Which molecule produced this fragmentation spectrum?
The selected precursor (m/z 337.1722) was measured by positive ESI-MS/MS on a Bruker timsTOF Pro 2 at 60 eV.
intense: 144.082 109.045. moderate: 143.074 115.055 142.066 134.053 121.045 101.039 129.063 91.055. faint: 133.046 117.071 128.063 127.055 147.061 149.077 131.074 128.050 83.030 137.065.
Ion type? [M+H]+. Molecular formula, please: C21H21FN2O. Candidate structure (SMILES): Cc1ccc2c(CC(=O)NCC3(c4cccc(F)c4)CC3)c[nH]c2c1.
